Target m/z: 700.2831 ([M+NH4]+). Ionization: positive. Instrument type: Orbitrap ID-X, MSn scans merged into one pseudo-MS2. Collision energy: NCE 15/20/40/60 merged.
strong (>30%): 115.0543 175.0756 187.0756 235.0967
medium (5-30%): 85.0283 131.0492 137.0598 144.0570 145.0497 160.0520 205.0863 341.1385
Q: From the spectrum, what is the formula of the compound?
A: C32H42O16
Q: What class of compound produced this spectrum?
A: Lignan glycosides
Q: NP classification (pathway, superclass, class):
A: Shikimates and Phenylpropanoids > Lignans
Q: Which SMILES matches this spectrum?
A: c1(OC)cc(C2OCC3C(c4ccc(OC5OC(CO)C(O)C(O)C5O)c(OC)c4)OCC23)ccc1OC1OC(CO)C(O)C(O)C1O
Q: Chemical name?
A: Pinoresinol diglucoside
Q: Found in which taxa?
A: Eucommia ulmoides, Sedum sarmentosum, Eleutherococcus senticosus
